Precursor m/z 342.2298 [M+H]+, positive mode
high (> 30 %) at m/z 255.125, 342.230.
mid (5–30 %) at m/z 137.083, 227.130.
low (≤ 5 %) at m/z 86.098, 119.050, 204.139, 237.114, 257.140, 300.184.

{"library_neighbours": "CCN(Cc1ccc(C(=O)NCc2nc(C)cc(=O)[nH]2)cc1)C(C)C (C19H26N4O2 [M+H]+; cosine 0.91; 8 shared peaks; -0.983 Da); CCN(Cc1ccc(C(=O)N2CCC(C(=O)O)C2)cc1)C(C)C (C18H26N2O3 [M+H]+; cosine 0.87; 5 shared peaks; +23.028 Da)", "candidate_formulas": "C19H27N5O (+2.8 ppm), C19H35NS2 (+4.2 ppm), C11H31N7O3S (+4.7 ppm), C18H31NO5 (+6.7 ppm), C12H32N5O4P (+9.8 ppm); 17 CHNOPSFCl formulas within 10 ppm", "formula": "C19H27N5O", "precursor_ion": "C19H28N5O+", "groups": "amide; tertiary amine; benzene ring; pyrrolidine", "smiles": "CCN(Cc1ccc(C(=O)N2CCC(c3nnc[nH]3)C2)cc1)C(C)C", "instrument": "Bruker timsTOF Pro 2", "collision_energy": "20 eV", "ccs": "196.0"}
